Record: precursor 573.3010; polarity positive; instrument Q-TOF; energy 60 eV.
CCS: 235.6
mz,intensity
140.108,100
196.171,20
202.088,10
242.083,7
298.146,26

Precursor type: [2M+Na]+
Write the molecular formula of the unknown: C13H25NO3S
Key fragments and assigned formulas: 298.146 C13H25NNaO3S+; 242.083 C9H17NNaO3S+; 202.088 C7H17NNaO2S+; 196.171 C12H22NO+; 140.108 C8H14NO+
Functional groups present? amide, sulfone
Suggested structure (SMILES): CC(C)(C)N(CCS(C)(=O)=O)C(=O)C1CC1(C)C
